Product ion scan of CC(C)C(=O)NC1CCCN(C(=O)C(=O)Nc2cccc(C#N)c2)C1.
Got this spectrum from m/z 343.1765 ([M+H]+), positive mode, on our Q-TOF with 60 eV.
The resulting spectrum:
145.0401, 106 / 130.0397, 31 / 127.0866, 142 / 119.0603, 63
117.0452, 352 / 110.0603, 104 / 102.0343, 188 / 99.0912, 59
92.0496, 77 / 90.0337, 66 / 88.0752, 20 / 84.0809, 999
82.0651, 243 / 82.0290, 135 / 70.0660, 20 / 67.0548, 112
67.0420, 58
